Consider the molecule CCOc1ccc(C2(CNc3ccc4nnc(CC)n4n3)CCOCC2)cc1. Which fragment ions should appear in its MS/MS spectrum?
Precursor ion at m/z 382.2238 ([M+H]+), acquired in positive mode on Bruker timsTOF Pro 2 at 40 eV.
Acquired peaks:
Peak m/z: 95.048, 107.049, 135.081, 145.065, 148.075, 149.083, 161.096, 164.093, 173.096, 176.094, 177.101, 382.224
norm. int.: 3, 5, 5, 3, 4, 71, 3, 100, 4, 7, 38, 83
assignment: C6H7O+, C7H7O+, C9H11O+, C10H9O+, -, C7H9N4+, C11H13O+, C7H10N5+, C12H13O+, C8H10N5+, -, C21H28N5O2+
CCS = 198.2
